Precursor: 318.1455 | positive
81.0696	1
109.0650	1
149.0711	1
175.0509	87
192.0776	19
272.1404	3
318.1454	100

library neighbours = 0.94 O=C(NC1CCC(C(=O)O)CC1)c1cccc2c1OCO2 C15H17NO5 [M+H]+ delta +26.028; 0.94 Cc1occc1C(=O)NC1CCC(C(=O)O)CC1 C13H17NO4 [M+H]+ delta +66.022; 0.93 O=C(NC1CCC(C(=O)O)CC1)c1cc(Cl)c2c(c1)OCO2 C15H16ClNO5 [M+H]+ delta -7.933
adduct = [M+H]+
candidate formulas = C16H19N3O4 (+2.1 ppm), C12H23F3NO3P (+4.6 ppm), C8H24ClN7O2S (-5.8 ppm), C16H19F4NO (-6.5 ppm), C7H18F3N9S (+7.7 ppm); 41 CHNOPSFCl formulas within 10 ppm
formula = C16H19N3O4
smiles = Cn1cc(C(=O)NC2CCC(C(=O)O)CC2)c(-c2ccco2)n1
name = 4-[3-(furan-2-yl)-1-methyl-1H-pyrazole-4-amido]cyclohexane-1-carboxylic acid
instrument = Bruker timsTOF Pro 2
collision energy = 20 eV
ccs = 179.2
